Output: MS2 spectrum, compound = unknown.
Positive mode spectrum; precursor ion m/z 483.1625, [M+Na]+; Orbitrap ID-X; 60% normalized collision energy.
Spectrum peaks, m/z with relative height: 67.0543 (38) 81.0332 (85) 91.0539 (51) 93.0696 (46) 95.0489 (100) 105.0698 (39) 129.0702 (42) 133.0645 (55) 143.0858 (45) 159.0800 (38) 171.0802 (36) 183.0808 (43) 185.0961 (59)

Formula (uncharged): C24H28O9
Proposed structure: CC(=O)OCC12C(=O)CC(C)C3(CC(c4ccoc4)OC3=O)C1CCC(OC(C)=O)C21CO1
Any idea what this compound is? Teucryeminone
What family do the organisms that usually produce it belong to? Lamiaceae
